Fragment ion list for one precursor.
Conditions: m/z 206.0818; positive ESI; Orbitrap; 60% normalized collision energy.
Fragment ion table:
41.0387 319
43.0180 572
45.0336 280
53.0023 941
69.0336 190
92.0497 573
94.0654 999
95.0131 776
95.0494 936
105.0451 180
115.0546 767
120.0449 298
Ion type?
[M+H]+
Elemental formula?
C11H11NO3
Detected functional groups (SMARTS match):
carboxylic acid; amide; benzene ring
Assigned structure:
OC(=O)C1(C(=O)Nc2ccccc2)CC1
